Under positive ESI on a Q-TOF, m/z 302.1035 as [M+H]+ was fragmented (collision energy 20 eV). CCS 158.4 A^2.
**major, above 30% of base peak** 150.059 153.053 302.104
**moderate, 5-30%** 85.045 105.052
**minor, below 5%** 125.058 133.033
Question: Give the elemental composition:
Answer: C11H18F3NO3S
Question: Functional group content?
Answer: amide, trifluoromethyl
Question: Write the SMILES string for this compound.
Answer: CC1(NC(=O)CC(C)(C)C(F)(F)F)CCS(=O)(=O)C1
